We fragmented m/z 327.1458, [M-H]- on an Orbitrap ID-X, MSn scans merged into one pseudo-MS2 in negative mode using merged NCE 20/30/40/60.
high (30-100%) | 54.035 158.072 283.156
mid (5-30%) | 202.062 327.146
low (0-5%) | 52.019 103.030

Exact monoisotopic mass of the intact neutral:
328.1535
Candidate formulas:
C12H21ClN8O (+1.2 ppm), C17H20N4O3 (-1.4 ppm), C12H23F3N4OS (-4.2 ppm); 24 CHNOPSFCl formulas within 5 ppm
Formula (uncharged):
C17H20N4O3
So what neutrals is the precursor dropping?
CO2 (carbon dioxide) to 283.156
Q: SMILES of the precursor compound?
Cn1nc(-c2ccncc2)cc1C(=O)N1CCCCC1CC(=O)O
